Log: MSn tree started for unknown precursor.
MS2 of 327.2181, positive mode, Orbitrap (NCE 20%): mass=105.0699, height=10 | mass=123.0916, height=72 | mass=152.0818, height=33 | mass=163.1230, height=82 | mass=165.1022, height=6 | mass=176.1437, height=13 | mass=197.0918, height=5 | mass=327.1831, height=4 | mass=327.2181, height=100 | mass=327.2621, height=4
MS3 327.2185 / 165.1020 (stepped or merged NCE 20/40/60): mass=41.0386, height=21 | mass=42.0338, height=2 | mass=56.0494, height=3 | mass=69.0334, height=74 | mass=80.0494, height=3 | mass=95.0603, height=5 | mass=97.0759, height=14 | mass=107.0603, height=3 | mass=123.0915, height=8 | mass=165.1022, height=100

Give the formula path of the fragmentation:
C19H27N4O+, minus C10H14N2 gives C9H13N2O+
- Ion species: [M+H]+
- Molecular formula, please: C19H26N4O
- Proposed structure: [nH]1nc(C)c(C(C)CC(=O)N2CCN(c3ccccc3)CC2)c1C
